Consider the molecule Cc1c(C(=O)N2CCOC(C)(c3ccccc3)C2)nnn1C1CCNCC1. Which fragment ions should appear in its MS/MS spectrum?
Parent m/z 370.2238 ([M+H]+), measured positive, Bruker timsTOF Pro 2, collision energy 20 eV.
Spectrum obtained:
370.225 1000 <C20H28N5O2+>
287.153 346
165.103 142
342.219 119
167.119 118
259.145 102
82.066 95 <C5H8N+>
84.081 85 <C5H10N+>
Ion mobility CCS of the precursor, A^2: 195.2
